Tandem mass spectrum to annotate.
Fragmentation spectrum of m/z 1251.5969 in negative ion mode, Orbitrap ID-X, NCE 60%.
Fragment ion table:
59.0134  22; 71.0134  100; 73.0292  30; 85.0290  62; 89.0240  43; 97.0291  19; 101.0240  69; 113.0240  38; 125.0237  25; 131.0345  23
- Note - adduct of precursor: [M+HCOO]-
- Provide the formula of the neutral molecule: C58H94O26
- Inferred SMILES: CC(C)=CC1CC(C)(O)C2C3CCC4C5(C)CCC(OC6OCC(O)C(OC7OC(COC8OC(CO)C(O)C(O)C8O)C(O)C(O)C7OC7OCC(O)C(O)C7O)C6OC6OC(C)C(O)C(O)C6O)C(C)(C)C5CCC4(C)C34COC2(C4)O1
- Compound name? Jujuboside A
